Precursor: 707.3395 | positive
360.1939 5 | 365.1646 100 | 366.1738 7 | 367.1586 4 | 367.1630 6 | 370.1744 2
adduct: [2M+Na]+
formula: C20H26N2OS
rdbe: 9
instrument: Bruker timsTOF Pro 2
collision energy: stepped 20/40/60 eV
